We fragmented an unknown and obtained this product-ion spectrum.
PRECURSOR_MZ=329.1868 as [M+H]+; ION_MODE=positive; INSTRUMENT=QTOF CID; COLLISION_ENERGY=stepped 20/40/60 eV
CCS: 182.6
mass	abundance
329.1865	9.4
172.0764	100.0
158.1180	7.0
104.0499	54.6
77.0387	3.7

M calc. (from [M+H]+): 329.1868 - 1.0073 = 328.1795 Da
10 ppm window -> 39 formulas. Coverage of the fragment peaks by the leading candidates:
C10H26FN6O3P +2.2 ppm, 65%
C19H24N2O3 +2.5 ppm, 100%
C9H22F2N8O3 +3.7 ppm, 65%
In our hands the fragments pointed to C19H24N2O3: +2.5 ppm, RDBE 9.
Explaining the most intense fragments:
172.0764 C11H10NO+, loss of C8H15NO2
158.1180 C8H16NO2+, loss of C11H9NO
104.0499 C7H6N+, loss of C12H19NO3
77.0387 C6H5+, loss of C13H20N2O3; phenyl
Compound: C1(C)CC(C(=O)O)CC(C)N1Cc1nc(-c2ccccc2)oc1C; Formula: C19H24N2O3
